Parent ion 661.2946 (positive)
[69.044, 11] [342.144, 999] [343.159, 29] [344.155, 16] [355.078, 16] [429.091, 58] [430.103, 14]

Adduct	[2M+Na]+
Formula	C16H21N3O4
Precursor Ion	C32H42N6NaO8+
Rdbe	8
Smiles	CC(NC(N)=O)C(=O)N1CCCC1c1cccc2c1OCCO2
Instrument	Bruker timsTOF Pro 2
Collision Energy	20 eV
Ccs	249.2
